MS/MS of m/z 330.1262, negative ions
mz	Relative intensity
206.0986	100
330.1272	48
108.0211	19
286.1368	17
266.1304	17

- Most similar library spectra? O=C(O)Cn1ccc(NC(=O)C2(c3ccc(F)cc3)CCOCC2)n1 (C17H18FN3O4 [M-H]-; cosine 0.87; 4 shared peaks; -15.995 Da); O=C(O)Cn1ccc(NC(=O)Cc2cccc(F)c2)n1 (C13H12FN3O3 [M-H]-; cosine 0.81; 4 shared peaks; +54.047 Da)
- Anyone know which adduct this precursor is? [M-H]-
- Composition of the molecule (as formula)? C17H18FN3O3
- Which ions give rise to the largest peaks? 286.1368 C16H17FN3O-, 266.1304 C16H16N3O-, 206.0986 C12H13FNO-
- SMILES: CC1(C)CC1(C(=O)Nc1ccn(CC(=O)O)n1)c1ccc(F)cc1
- Which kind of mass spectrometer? Bruker timsTOF Pro 2
- Which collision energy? 20 eV
- Collision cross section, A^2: 174.6
